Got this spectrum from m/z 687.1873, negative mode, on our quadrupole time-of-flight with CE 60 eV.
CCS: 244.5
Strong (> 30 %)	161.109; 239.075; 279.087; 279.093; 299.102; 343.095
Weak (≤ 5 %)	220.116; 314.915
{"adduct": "[2M-H]-", "neutral_mass": "344.0984", "precursor_ion": "C30H29F6N4O8-", "formula": "C15H15F3N2O4", "rdbe": "8", "groups": "carboxylic acid, amide, lactam, benzene ring, trifluoromethyl", "smiles": "O=C(O)c1ccc(C(=O)NC2CCCN(CC(F)(F)F)C2=O)cc1"}
